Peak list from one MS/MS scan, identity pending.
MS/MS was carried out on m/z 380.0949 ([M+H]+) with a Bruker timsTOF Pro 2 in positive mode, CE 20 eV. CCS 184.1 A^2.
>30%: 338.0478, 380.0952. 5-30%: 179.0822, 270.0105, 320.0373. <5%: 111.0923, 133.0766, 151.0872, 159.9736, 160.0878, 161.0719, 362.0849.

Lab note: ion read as [M+H]+, so M = 380.0949 - 1.0073 = 379.0876 Da.
Formula: C16H18ClN5O2S, +1.7 ppm, RDBE 10 (one of 139 candidates at 10 ppm).
Sub-formulas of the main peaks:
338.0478 C13H13ClN5O2S+, loss of propene (C3H6)
320.0373 C13H11ClN5OS+, loss of C3H8O
270.0105 C10H9ClN3O2S+, loss of C6H10N2
133.0766 C8H9N2+, loss of C8H10ClN3O2S
Annotation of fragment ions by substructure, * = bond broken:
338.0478 *n1nccc1C1OCCCC1c1nc(-c2ncsc2Cl)no1
320.0373 *C(c1nc(-c2ncsc2Cl)no1)C(*)c1ccnn1C(C)C
270.0105 *C1OCCCC1c1nc(-c2ncsc2Cl)no1
Assigned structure CC(C)n1nccc1C1OCCCC1c1nc(-c2ncsc2Cl)no1; molecular formula C16H18ClN5O2S.
